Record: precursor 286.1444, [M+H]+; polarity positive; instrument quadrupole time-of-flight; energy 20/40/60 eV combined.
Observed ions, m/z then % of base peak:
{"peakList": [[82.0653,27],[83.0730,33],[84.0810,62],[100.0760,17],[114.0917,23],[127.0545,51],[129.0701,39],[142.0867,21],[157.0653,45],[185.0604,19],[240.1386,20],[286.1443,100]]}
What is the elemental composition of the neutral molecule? C17H19NO3. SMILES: C1CCN(C(=O)COc2ccc3ccccc3c2)CC1O. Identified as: 1-(3-hydroxypiperidin-1-yl)-2-(naphthalen-2-yloxy)ethan-1-one.
